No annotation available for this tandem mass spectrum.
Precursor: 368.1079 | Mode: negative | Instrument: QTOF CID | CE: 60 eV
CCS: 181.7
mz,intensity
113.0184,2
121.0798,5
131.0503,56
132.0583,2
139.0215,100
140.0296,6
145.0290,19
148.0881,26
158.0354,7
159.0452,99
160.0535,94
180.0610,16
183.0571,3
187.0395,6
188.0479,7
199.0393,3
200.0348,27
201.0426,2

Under [M-H]-, neutral M equals 368.1079 + 1.0073 = 369.1152 Da.
At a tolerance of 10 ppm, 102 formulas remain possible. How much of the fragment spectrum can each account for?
C12H19N9OS2 -0.6 ppm, 100%
C19H19N3O3S +1.3 ppm, 100%
C14H14F3N7O2 -2.5 ppm, 100%
While C19H19N3O3S and C12H19N9OS2 explain an equal share of the peaks, the assignment goes to C19H19N3O3S (+1.3 ppm, RDBE 12).
Diagnostic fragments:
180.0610 C8H10N3S-, loss of C11H8O3
159.0452 C10H7O2-, loss of C9H11N3OS
148.0881 C8H10N3-, loss of C11H8O3S
145.0290 C9H5O2-, loss of C10H13N3OS
131.0503 C9H7O-, loss of C10H11N3O2S
Substructure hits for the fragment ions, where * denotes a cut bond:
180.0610 *Sc1nnc(C2CC2)n1CC=C
159.0452 *c1ccc2c(*)cc(=O)oc2c1C
148.0881 *c1nnc(C2CC2)n1CC=C
Pretty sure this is C=CCn1c(SCc2cc(=O)oc3c(C)c(O)ccc23)nnc1C1CC1 - formula checks out as C19H19N3O3S.
